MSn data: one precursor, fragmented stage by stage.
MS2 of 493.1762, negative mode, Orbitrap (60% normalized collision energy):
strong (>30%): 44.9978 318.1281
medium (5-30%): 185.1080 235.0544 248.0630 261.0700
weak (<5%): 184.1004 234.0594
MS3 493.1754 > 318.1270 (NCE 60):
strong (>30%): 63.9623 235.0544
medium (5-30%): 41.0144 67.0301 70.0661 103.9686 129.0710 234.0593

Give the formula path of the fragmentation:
C22H29N4O7S- -(C6H9NO5)-> C16H20N3O2S-
1. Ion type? [M+HCOO]-
2. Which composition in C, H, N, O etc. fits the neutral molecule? C21H28N4O5S
3. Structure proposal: c1(C)ccc(C2=C(C)C(N3CCCN(C(=O)NC(C)C(=O)OC)CC3)=NS2(=O)=O)cc1
4. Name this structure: METHYL N-({4-[4-METHYL-5-(4-METHYLPHENYL)-1,1-DIOXIDO-3-ISOTHIAZOLYL]-1,4-DIAZEPAN-1-YL}CARBONYL)ALANINATE
